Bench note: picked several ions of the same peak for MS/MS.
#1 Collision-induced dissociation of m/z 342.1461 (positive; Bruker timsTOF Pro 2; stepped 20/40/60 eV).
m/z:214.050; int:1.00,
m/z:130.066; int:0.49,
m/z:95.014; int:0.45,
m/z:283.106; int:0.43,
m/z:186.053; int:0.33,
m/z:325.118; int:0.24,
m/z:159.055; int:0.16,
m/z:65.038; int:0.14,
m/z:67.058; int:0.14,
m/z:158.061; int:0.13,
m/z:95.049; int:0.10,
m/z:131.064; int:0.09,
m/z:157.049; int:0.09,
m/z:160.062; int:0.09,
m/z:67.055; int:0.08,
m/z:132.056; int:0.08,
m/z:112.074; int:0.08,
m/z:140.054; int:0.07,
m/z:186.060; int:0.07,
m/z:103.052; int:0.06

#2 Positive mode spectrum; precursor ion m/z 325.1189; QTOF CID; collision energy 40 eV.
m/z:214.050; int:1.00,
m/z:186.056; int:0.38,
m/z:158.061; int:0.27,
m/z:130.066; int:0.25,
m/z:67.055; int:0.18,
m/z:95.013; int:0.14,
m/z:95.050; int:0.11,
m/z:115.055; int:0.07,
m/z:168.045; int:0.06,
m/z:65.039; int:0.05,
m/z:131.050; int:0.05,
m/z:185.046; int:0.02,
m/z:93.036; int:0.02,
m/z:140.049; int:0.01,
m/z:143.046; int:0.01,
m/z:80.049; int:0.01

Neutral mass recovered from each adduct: 341.1388 from 342.1461 as [M+H]+; 341.1382 from 325.1189 as [M+H-NH3]+.
1. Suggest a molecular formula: C18H19N3O4
2. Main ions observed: from the [M+H-NH3]+ precursor, 214.050 C12H8NO3+; 186.056 C11H8NO2+; 158.061 C10H8NO+; 95.013 C5H3O2+; 67.055 C5H7+
3. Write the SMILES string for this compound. NC(=O)CC(NC(=O)c1cccc(NC(=O)c2ccco2)c1)C1CC1
